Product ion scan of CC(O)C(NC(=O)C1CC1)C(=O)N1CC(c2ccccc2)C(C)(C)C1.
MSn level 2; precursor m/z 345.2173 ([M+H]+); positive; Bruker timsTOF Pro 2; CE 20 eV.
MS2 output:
over 30%	176.144
5 to 30%	142.087, 170.082, 327.207
up to 5%	345.218
CCS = 186.9
